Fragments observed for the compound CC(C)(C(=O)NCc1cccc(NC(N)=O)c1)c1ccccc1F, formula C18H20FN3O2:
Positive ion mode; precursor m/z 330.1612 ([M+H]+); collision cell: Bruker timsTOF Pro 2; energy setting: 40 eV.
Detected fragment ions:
m/z (Th),intensity,label
77.039,28,C6H5+
104.050,33,C7H6N+
106.065,33,C7H8N+
109.045,163,C7H6F+
132.045,999,C8H6NO+
137.076,205,C9H10F+
149.071,205,C8H9N2O+
189.103,27,C11H13N2O+
